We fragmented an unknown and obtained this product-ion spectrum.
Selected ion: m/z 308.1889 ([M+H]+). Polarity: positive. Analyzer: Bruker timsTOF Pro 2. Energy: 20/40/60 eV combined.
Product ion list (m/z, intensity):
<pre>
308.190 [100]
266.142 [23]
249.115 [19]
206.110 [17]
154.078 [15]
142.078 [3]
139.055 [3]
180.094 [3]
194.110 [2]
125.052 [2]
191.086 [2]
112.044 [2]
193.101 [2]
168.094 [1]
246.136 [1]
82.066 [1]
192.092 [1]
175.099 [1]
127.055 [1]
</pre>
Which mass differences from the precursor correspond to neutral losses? C3H6 (propene) to 266.142. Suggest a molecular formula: C15H22FN5O. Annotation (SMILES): C12CCN(c3ncnc(CC)c3F)CC1NC(=O)N2C(C)C.
